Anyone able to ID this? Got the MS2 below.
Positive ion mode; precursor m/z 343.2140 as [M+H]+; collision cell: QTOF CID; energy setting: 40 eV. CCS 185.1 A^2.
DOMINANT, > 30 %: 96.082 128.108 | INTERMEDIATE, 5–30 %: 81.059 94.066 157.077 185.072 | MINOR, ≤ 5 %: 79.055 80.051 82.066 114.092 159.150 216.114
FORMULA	C19H26N4O2
SMILES	COC1CC(CN(C)C(=O)Cc2cnn(-c3ccccc3)c2)N(C)C1
